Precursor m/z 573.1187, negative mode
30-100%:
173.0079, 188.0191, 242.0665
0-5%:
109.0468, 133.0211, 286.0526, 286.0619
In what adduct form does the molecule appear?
[2M-H]-
State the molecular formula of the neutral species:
C12H14FNO4S
Elucidated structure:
Cc1cc(F)ccc1S(=O)(=O)N1CCC(C(=O)O)C1
Instrument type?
Bruker timsTOF Pro 2
Collision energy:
60 eV
CCS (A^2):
217.8
